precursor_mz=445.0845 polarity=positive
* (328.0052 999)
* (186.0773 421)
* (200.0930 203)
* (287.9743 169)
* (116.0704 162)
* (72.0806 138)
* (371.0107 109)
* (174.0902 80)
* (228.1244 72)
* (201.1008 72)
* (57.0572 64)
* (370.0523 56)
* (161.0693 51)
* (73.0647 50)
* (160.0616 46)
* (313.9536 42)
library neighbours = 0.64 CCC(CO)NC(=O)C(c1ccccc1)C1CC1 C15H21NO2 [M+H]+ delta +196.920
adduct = [M+H]+
formula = C15H21IN6O2
groups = methoxy, carbamate, pyrazole, pyrimidine
smiles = COC(=O)NC(C)CNc1nccc(-c2cn(C(C)C)nc2I)n1
instrument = Orbitrap ID-X
collision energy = NCE 60%
